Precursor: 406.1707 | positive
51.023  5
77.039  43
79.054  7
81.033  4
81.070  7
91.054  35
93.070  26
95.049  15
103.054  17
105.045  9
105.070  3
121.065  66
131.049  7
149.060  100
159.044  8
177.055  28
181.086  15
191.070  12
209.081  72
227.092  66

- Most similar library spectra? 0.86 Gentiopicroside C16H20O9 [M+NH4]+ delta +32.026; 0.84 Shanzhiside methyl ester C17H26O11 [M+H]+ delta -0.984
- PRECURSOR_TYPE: [M+NH4]+
- What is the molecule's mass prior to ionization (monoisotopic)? 388.1369
- Formula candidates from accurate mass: C17H24O10 (-0.2 ppm), C11H22F6N4O2S (+0.3 ppm), C27H17FN2 (-1.8 ppm), C13H24Cl2F2N6O (+3.1 ppm), C24H18F2N2O (-4.8 ppm); 63 CHNOPSFCl formulas within 5 ppm
- Which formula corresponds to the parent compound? C17H24O10
- Which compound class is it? Prenol lipids / Terpene glycosides
- Origin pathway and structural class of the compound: Terpenoids > Monoterpenoids > Iridoids monoterpenoids
- SMILES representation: O=C(OC)C1=COC(OC2OC(CO)C(O)C(O)C2O)C2C(CO)=CCC12
- Known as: Geniposide
- Family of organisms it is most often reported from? Rubiaceae
- Instrument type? Orbitrap ID-X, MSn scans merged into one pseudo-MS2
- Which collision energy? NCE 15/20/40/60 merged
